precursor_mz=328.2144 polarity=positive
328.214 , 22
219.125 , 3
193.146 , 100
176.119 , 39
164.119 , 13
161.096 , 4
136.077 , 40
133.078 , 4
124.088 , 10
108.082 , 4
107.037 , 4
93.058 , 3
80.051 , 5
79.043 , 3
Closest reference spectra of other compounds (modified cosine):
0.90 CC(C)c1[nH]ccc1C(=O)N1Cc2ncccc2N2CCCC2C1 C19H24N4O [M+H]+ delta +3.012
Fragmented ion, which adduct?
[M+H]+
State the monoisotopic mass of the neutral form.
327.2059
Which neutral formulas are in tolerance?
C18H25N5O (+3.7 ppm), C13H25F4N5 (+7.7 ppm), C17H29NO5 (+7.8 ppm); 15 CHNOPSFCl formulas within 10 ppm
Suggest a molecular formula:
C18H25N5O
What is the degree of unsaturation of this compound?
9
Which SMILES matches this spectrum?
CCCc1[nH]ccc1C(=O)N1CCCC1c1ccc(N(C)C)nn1
Instrument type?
Bruker timsTOF Pro 2
Which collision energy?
stepped 20/40/60 eV
Collision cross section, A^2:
182.2
